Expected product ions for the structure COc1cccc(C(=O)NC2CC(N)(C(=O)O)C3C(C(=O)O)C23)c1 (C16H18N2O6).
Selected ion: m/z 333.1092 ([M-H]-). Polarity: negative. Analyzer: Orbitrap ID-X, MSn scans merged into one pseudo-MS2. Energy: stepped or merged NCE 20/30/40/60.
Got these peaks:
FAINT, up to 5%	59.0136 [C2H3O2-] 92.0502 [C6H6N-] 120.0451 [C7H6NO-] 243.1133 [C14H15N2O2-]
MODERATE, 5 to 30%	94.0660 [C6H8N-] 271.1082 [C15H15N2O3-]
INTENSE, over 30%	41.9982 [CNO-] 138.0556 [C7H8NO2-] 150.0556 [C8H8NO2-] 289.1187 [C15H17N2O4-] 333.1082 [C16H17N2O6-]
